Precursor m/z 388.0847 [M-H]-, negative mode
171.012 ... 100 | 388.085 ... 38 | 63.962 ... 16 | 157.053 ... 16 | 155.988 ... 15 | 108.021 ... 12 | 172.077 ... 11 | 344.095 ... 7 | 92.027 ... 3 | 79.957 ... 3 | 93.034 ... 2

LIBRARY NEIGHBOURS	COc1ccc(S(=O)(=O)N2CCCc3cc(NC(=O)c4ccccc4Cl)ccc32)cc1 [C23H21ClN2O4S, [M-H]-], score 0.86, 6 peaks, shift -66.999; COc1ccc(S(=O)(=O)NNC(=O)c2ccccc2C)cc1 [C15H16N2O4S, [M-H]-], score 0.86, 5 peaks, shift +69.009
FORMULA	C19H19NO6S
PRECURSOR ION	C19H18NO6S-
NEUTRAL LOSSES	CO2 (carbon dioxide) to 344.095
CLASS	Indoles and derivatives / Indolyl carboxylic acids and derivatives
NAME	Indeglitazar
SMILES	COc1ccc(S(=O)(=O)n2cc(CCC(=O)O)c3cc(OC)ccc32)cc1
INSTRUMENT	Orbitrap ID-X
COLLISION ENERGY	merged NCE 20/30/60
